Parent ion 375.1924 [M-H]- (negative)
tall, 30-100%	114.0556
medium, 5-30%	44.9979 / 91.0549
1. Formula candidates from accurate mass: C20H28N2O5 (-0.4 ppm), C16H24F4N6 (-0.5 ppm), C20H34ClFOS (-1.6 ppm), C16H32F3O4P (+1.7 ppm), C18H33O6P (-4.8 ppm); 32 CHNOPSFCl formulas within 5 ppm
2. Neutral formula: C20H28N2O5
3. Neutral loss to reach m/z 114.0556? C15H19NO3
4. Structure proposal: CCOC(=O)C(CCc1ccccc1)NC(C)C(=O)N1CCCC1C(=O)O
5. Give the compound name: enalapril
6. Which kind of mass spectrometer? Orbitrap ID-X
7. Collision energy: NCE 60%
